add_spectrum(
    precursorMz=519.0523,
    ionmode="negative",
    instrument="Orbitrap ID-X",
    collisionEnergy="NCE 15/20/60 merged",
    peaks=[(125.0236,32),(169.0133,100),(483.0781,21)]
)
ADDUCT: [M+Cl]-
CANDIDATE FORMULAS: C26H23ClFO2PS (0.0 ppm), C17H29Cl2F2O5PS (+2.2 ppm), C15H21ClN4O12 (-3.2 ppm), C20H20O14 (-5.0 ppm); 248 CHNOPSFCl formulas within 5 ppm
FORMULA: C20H20O14
FRAGMENTS: 169.0133 C7H5O5-, 125.0236 C6H5O3-
DIAGNOSTIC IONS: 169.0133 = gallate
SMILES: c1(O)c(O)cc(C(=O)OCC2OC(O)C(O)(COC(=O)c3cc(O)c(O)c(O)c3)C2O)cc1O
NAME: Hamamelitannin
REPORTED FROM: Hamamelis virginiana, Castanea crenata
